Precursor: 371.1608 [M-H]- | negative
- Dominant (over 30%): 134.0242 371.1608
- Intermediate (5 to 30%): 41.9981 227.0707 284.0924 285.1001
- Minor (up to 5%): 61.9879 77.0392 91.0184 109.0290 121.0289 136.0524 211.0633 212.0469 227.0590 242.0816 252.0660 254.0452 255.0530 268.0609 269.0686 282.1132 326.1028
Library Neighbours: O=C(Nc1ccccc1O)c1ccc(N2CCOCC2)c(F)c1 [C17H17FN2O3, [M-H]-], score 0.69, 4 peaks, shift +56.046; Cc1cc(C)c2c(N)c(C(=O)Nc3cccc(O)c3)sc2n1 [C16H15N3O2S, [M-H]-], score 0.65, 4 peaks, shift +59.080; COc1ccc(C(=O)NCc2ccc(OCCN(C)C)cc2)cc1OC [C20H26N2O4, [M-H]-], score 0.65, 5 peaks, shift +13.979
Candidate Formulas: C10H22F2N8O5 (-0.1 ppm), C20H24N2O5 (-1.2 ppm), C19H30FO2PS (-2.0 ppm), C17H25FN2O6 (-4.3 ppm), C21H20N6O (-4.8 ppm); 36 CHNOPSFCl formulas within 5 ppm
Formula: C20H24N2O5
Fragments: 285.1001 C16H15NO4-; 284.0924 C16H14NO4-; 136.0524 C8H8O2-; 134.0242 C7H4NO2-; 41.9981 CNO-
Diagnostic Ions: 41.9981 = cyanate
Smiles: COc1cc(C(=O)Nc2cccc(OCC(=O)N(C)C)c2)cc(OC)c1C
Instrument: Orbitrap ID-X
Collision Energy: NCE 20/45/60 merged
